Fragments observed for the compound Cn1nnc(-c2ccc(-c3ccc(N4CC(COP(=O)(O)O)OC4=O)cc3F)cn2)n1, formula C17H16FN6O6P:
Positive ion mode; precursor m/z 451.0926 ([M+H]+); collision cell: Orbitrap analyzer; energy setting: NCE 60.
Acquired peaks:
213.082/0.75 [C13H10FN2+];225.082/0.96 [C14H10FN2+];226.090/0.90;269.119/0.86;281.119/0.76;288.090/1.00;303.077/0.61;343.120/0.60
